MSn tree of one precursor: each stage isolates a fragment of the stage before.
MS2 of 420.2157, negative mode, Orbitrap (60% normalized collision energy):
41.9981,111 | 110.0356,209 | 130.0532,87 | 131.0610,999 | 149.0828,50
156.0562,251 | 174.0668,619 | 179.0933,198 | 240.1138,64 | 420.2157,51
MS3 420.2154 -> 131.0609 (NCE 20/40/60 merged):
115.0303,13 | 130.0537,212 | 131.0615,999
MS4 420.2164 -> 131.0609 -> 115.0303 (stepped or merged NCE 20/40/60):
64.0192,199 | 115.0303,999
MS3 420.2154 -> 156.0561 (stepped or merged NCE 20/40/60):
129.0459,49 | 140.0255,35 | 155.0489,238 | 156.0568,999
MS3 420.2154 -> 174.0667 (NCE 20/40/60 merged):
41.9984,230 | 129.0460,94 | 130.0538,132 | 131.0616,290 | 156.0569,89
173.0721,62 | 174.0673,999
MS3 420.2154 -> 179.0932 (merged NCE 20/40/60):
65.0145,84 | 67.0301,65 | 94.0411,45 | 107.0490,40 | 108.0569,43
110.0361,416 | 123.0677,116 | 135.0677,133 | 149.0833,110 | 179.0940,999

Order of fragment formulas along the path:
C22H26N7O2- -(C14H19N5O2)-> C8H7N2- -(CH4)-> C7H3N2-
C22H26N7O2- -(C13H20N4O2)-> C9H6N3-
C22H26N7O2- -(C13H18N4O)-> C9H8N3O-
C22H26N7O2- -(C14H15N3O)-> C8H11N4O-
Precursor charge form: [M-H]-
Elemental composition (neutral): C22H27N7O2
Translate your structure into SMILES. Cc1nc2c(C(=O)NC3CCCN(c4cc(N5CCOCC5)ncn4)C3)cccc2[nH]1
